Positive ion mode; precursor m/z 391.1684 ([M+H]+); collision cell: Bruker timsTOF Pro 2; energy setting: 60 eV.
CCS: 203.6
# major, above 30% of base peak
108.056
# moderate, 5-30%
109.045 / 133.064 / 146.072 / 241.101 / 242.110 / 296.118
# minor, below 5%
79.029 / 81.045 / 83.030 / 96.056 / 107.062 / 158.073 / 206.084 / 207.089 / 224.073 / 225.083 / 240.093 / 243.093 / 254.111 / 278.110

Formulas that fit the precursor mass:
C21H19FN6O (+1.8 ppm), C13H32ClN4O3PS (-2.6 ppm), C11H25F3N8S2 (+4.0 ppm), C16H22N8O2S (+6.4 ppm), C12H31ClN6O2S2 (-7.0 ppm); 117 CHNOPSFCl formulas within 10 ppm
Deduce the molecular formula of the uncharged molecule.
C21H19FN6O
Write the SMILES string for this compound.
O=C(CCNc1ncccn1)Nc1ccc2[nH]c(Cc3ccccc3F)nc2c1
